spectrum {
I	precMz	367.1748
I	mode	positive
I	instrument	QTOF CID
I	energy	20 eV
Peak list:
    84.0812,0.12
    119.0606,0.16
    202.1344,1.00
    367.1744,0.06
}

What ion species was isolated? [M+H]+. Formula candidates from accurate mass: C15H22F4N4O2 (-1.0 ppm), C13H27N4O6P (+1.9 ppm), C18H21F3N4O (+2.1 ppm), C9H25ClF2N8O3 (-8.5 ppm); 68 CHNOPSFCl formulas within 10 ppm. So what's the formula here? C18H21F3N4O. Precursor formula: C18H22F3N4O+. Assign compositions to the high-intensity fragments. 202.1344 C12H16N3+, 119.0606 C7H7N2+, 84.0812 C5H10N+. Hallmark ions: 84.0812 = tetrahydropyridinium (piperidine type). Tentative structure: O=C(NC1CC(C(F)(F)F)C1)N1CCCCC1c1nc2ccccc2[nH]1.
